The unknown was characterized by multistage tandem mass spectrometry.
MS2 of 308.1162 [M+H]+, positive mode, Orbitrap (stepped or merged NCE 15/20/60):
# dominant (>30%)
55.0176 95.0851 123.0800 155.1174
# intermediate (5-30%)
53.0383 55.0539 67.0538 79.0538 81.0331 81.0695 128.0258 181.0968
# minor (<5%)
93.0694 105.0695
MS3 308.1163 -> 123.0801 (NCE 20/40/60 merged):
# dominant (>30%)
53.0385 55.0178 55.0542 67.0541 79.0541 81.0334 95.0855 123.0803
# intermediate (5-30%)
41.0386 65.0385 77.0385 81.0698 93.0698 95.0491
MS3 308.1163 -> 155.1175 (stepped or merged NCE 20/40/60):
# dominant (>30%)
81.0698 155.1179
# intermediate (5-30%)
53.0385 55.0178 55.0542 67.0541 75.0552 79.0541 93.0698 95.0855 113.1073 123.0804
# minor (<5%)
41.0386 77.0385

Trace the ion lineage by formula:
C15H19ClN3O2+ -(C7H8ClN3O)-> C8H11O+
C15H19ClN3O2+ -(C7H4ClNO)-> C8H15N2O+
1. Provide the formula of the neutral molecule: C15H18ClN3O2
2. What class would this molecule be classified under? Benzenoids > Benzene and substituted derivatives > N-phenylureas
3. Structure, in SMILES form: O=C(NNC(=O)C1C2CCCCC21)Nc1ccc(Cl)cc1
